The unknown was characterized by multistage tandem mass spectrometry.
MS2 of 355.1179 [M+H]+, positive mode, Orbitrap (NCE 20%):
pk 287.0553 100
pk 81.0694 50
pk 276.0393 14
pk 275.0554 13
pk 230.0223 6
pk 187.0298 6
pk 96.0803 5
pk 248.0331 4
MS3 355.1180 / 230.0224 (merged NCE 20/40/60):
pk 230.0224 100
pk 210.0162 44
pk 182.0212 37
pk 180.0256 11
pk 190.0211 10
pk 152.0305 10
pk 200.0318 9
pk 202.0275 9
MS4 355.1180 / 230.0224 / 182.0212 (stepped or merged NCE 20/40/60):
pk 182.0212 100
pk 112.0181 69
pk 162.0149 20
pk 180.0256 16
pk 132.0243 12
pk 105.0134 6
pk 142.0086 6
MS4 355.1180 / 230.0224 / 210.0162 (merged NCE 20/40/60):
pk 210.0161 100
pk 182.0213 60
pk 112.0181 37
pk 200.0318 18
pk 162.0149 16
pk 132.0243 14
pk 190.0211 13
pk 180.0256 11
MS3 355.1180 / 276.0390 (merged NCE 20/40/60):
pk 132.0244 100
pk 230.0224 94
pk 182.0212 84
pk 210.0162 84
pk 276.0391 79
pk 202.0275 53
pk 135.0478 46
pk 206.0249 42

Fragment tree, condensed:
C16H15F4N4O+, minus C3H10FN gives C13H5F3N3O+
FORMULA: C16H14F4N4O
SMILES: CC1=CCN(C(=O)c2nnn(-c3ccc(F)cc3)c2C(F)(F)F)CC1
